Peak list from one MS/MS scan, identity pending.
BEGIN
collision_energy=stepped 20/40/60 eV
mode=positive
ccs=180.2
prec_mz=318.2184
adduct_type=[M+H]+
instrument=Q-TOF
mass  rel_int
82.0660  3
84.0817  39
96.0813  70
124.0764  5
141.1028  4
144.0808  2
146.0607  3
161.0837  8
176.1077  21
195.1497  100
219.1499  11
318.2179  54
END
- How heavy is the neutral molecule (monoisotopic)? 317.2103
- Propose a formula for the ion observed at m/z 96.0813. C6H10N+
- What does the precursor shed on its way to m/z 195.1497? C7H9NO
- Class-specific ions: 84.0817 = tetrahydropyridinium (piperidine type)
- What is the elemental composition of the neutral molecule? C18H27N3O2
- Rings/DBs: 7
- Putative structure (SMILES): COc1ccccc1NC1CCN(CC(=O)N(C)C2CC2)CC1
